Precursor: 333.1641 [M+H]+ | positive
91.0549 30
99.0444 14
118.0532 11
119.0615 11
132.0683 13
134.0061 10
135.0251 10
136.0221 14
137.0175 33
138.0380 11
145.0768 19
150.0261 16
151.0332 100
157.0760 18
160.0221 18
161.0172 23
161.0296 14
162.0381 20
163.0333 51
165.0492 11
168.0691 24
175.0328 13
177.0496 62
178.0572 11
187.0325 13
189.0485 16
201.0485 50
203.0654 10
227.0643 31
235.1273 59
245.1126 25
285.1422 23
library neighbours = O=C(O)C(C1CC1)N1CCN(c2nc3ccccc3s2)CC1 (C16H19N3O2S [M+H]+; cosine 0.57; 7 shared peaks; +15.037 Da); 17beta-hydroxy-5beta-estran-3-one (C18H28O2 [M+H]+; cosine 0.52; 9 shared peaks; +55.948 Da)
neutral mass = 332.1558
formula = C18H24N2O2S
smiles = CC(C)(C)C1CCc2c(sc(NC(=O)C3CCOC3)c2C#N)C1
instrument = Bruker timsTOF Pro 2
collision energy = 60 eV
ccs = 192.1
